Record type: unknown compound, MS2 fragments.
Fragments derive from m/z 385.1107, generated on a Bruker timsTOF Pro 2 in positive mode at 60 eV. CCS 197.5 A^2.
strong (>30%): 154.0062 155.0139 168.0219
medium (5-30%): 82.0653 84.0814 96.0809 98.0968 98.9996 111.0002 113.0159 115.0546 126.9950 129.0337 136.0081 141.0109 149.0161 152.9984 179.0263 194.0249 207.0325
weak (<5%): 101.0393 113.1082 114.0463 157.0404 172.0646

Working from [M+H]+: M = 385.1107 - 1.0073 = 384.1034 Da.
Formula: C16H21ClN4O3S, +3.0 ppm, RDBE 8 (one of 163 candidates at 10 ppm).
Reading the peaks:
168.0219 C6H6N3OS+, loss of C10H16ClNO2
154.0062 C5H4N3OS+, loss of C11H18ClNO2
141.0109 C7H6ClO+, loss of C9H16N4O2S
126.9950 C6H4ClO+, loss of C10H18N4O2S
98.9996 C5H4Cl+, loss of C11H18N4O3S
98.0968 C6H12N+, loss of C10H10ClN3O3S
96.0809 C6H10N+, loss of C10H12ClN3O3S
84.0814 C5H10N+, loss of C11H12ClN3O3S; tetrahydropyridinium (piperidine type)
82.0653 C5H8N+, loss of C11H14ClN3O3S
Interpreted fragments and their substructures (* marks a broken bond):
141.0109 *c1cc(Cl)ccc1OC
126.9950 *Oc1ccc(Cl)cc1*
98.0968 *CC1CCCNC1
96.0809 *CC1CCCNC1
Name: 1-(5-chloro-2-methoxyphenyl)-N-[(piperidin-3-yl)methyl]-1H-pyrazole-4-sulfonamide; Formula: C16H21ClN4O3S; SMILES: c1c(S(=O)(=O)NCC2CCCNC2)cnn1-c1cc(Cl)ccc1OC
